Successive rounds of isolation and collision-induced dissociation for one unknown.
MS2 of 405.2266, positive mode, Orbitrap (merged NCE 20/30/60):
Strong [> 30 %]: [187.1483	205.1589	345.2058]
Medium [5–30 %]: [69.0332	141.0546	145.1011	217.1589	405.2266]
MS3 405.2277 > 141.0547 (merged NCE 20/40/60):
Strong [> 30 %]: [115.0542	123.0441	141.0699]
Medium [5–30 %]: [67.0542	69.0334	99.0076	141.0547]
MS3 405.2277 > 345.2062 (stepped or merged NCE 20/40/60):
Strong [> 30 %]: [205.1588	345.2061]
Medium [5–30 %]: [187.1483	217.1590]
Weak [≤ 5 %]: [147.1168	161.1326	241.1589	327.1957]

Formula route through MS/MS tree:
C23H33O6+ -(C16H24O3)-> C7H9O3+
C23H33O6+ -(C2H4O2)-> C21H29O4+
By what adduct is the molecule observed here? [M+H]+. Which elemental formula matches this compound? C23H32O6. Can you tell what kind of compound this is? Organoheterocyclic compounds / Naphthopyrans. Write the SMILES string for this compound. CC(=O)OC1CC(=O)C2(C)C3CC4=C(OC(C)CC4=O)OC3(C)CCC2C1(C)C.
